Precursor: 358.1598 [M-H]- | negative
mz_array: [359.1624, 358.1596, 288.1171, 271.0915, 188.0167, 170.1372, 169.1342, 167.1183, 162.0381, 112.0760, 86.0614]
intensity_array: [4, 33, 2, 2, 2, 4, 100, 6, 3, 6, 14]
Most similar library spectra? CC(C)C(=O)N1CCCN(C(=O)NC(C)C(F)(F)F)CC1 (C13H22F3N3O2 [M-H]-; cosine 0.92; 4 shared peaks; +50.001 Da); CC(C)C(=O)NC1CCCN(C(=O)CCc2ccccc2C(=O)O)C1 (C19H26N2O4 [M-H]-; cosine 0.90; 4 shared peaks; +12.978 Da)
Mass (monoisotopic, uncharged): 359.1667
Suggest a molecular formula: C19H25N3O2S
What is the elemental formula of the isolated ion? C19H24N3O2S-
Neutral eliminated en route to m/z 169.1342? C10H7NOS
Which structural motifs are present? amide, piperidine, thiophene
Compound: 2-methyl-N-{1-[4-(5-methylthiophen-2-yl)-1H-pyrrole-3-carbonyl]piperidin-4-yl}propanamide
Best-matching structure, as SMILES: Cc1ccc(-c2c[nH]cc2C(=O)N2CCC(NC(=O)C(C)C)CC2)s1
MS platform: Bruker timsTOF Pro 2
Energy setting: 40 eV
Collision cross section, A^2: 189.2
